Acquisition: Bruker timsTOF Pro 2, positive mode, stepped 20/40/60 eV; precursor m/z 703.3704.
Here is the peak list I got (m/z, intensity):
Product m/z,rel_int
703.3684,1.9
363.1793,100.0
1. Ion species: [2M+Na]+
2. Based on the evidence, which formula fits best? C19H24N4O2
